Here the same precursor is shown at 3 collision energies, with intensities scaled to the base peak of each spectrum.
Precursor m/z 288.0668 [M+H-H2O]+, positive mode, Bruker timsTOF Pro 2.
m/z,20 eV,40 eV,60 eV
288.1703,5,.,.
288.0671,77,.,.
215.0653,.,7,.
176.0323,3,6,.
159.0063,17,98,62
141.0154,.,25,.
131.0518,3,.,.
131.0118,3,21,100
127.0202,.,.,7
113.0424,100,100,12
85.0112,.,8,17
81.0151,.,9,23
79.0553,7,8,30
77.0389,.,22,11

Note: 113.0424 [C6H9S+] is the top peak at low CE, replaced by 131.0118 [C6H2F3+] once the energy is high.
Q: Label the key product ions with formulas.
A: 159.0063 C7H2F3O+, 141.0154 C7H3F2O+, 131.0118 C6H2F3+, 113.0424 C6H9S+, 77.0389 C6H5+
Q: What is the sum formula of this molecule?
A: C13H14F3NO2S
Q: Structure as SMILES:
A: O=C(NCC1(O)CCSCC1)c1c(F)ccc(F)c1F
